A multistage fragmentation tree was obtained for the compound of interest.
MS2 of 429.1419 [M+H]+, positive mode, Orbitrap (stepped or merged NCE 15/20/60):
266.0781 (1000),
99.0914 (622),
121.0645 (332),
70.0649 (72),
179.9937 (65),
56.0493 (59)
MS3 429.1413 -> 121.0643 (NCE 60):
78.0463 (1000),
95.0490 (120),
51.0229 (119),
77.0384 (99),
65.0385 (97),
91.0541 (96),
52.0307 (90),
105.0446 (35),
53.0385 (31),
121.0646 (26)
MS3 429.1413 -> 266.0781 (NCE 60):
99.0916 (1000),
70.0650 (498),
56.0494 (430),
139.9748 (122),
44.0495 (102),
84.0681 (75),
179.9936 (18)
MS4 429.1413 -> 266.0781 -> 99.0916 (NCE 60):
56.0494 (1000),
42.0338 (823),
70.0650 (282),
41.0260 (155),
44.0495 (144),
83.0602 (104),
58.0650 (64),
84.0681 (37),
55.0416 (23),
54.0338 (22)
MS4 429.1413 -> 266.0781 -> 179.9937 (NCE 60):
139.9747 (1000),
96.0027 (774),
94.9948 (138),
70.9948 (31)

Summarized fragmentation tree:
C21H25N4O2S2+ -(C13H16N4OS2)-> C8H9O+
C21H25N4O2S2+ -(C9H9NO2)-> C12H16N3S2+ -(C7H5NS2)-> C5H11N2+
C21H25N4O2S2+ -(C9H9NO2)-> C12H16N3S2+ -(C4H10N2)-> C8H6NS2+
Q: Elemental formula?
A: C21H24N4O2S2
Q: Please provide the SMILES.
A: COc1ccc(CNC(=O)N2CCN(Cc3nc(-c4cccs4)cs3)CC2)cc1
